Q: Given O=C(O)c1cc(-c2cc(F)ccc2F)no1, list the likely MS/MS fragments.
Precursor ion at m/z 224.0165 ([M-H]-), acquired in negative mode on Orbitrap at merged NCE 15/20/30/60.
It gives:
m/z	Rel. Int.	Annotation
41.0029	100
41.9981	7
65.9981	8	C3NO-
98.0032	5
118.0094	19
138.0155	58
160.0197	6	C9H3FNO-
180.0262	10	C9H4F2NO-
224.0157	17	C10H4F2NO3-
